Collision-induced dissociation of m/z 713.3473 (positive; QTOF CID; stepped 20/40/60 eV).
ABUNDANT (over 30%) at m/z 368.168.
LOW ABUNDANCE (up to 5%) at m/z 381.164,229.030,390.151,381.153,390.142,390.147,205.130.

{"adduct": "[2M+Na]+", "formula": "C15H22F3N5O", "precursor_ion": "C30H44F6N10NaO2+", "smiles": "CC(NC(=O)N1CCC(C2CCCC2)C1)c1nnc(C(F)(F)F)[nH]1"}
